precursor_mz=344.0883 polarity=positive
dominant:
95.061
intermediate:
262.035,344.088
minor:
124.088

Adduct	[M+H]+
Formula	C14H15F2N3O3S
Fragments	262.035 C10H10F2NO3S+; 95.061 C5H7N2+
Groups	amide; sulfone; benzene ring; pyrazole; aryl fluoride
Name	2-(3,4-difluorobenzenesulfonyl)-N-methyl-N-[(1-methyl-1H-pyrazol-4-yl)methyl]acetamide
Smiles	CN(Cc1cnn(C)c1)C(=O)CS(=O)(=O)c1ccc(F)c(F)c1
Instrument	Bruker timsTOF Pro 2
Collision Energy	stepped 20/40/60 eV
Ccs	173.6
